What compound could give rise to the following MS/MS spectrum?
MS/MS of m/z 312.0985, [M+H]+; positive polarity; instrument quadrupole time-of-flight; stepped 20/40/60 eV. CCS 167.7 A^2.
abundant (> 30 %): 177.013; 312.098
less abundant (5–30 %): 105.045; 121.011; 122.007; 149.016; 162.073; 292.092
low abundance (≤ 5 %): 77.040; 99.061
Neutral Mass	311.0904
Precursor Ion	C14H16F2N3OS+
Fragments	292.092 C14H15FN3OS+, 162.073 C7H10F2NO+, 149.016 C7H5N2S+
Neutral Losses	FH (hydrogen fluoride) to 292.092
Formula	C14H15F2N3OS
Rdbe	8
Groups	amide; piperidine; thiophene; pyrazole
Smiles	CC1CCC(F)(F)CN1C(=O)c1ccc(-c2cc[nH]n2)s1
